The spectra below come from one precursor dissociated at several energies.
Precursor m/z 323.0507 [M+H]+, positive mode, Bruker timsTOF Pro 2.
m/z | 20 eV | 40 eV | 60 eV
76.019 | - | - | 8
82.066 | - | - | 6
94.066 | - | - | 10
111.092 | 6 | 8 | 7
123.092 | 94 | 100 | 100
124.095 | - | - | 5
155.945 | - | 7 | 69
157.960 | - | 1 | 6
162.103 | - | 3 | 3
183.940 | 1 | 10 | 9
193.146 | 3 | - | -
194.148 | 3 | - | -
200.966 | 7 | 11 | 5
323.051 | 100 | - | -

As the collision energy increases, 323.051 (C13H16BrN4O+) gives way to 123.092 (C7H11N2+) as the dominant ion.
FRAGMENTS	200.966 C6H6BrN2O+; 155.945 C5H3BrN+; 123.092 C7H11N2+
FORMULA	C13H15BrN4O
SMILES	Cc1nn(C)c(C)c1CNC(=O)c1cncc(Br)c1
NAME	5-bromo-N-[(1,3,5-trimethyl-1H-pyrazol-4-yl)methyl]pyridine-3-carboxamide
